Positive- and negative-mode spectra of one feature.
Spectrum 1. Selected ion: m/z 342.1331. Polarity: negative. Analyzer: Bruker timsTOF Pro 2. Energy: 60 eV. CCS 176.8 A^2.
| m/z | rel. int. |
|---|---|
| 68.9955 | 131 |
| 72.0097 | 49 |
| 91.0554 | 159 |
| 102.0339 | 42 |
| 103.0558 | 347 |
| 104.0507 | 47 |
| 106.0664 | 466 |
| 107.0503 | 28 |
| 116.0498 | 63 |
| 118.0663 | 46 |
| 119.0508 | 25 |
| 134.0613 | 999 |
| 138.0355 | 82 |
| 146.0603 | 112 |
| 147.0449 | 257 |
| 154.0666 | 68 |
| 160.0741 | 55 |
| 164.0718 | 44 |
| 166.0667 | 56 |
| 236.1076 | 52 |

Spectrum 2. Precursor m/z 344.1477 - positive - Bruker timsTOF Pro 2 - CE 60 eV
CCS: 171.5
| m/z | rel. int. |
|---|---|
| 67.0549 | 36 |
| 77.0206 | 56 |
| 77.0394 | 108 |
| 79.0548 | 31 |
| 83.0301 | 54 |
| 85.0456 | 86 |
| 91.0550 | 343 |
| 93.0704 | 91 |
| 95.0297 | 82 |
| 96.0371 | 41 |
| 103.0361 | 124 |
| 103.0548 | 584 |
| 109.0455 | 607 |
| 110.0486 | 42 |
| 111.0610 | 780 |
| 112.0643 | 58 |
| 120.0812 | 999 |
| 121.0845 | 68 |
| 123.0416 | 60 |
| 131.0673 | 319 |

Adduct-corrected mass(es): 343.1404 from 342.1331 as [M-H]-; 343.1404 from 344.1477 as [M+H]+.
formula	C17H20F3NO3
fragments	from the [M-H]- precursor, 147.0449 C9H7O2-; 134.0613 C8H8NO-; 106.0664 C7H8N-; 103.0558 C8H7-; 91.0554 C7H7-
smiles	O=C(O)C(Cc1ccccc1)NC(=O)C1CCCCC1C(F)(F)F
